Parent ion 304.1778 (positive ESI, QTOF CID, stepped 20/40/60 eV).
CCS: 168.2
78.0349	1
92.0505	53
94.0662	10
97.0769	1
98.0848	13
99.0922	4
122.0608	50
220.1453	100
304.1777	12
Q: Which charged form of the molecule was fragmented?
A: [M+H]+
Q: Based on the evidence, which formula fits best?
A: C15H21N5O2
Q: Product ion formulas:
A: 220.1453 C12H18N3O+; 122.0608 C7H8NO+; 92.0505 C6H6N+
Q: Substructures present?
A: methoxy; tertiary amine; pyridine; piperazine
Q: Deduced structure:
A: COc1ncccc1CN1CCN(C)C(c2nc(C)no2)C1
